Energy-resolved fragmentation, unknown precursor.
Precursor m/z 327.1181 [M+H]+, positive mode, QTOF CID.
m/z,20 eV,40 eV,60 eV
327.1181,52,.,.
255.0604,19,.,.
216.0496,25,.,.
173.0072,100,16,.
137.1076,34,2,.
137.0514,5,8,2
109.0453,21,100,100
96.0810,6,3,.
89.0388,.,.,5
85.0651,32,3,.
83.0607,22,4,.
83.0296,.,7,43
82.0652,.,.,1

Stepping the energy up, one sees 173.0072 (C7H6FO2S+) lose its lead to 109.0453 (C7H6F+).
Major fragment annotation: 255.0604 C11H12FN2O2S+; 216.0496 C9H11FNO2S+; 173.0072 C7H6FO2S+; 137.1076 C8H13N2+; 109.0453 C7H6F+; 85.0651 C5H9O+; 83.0607 C4H7N2+
Anyone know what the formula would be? C15H19FN2O3S
Enter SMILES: Cc1cc(S(=O)(=O)N(CCC#N)CC2CCOC2)ccc1F
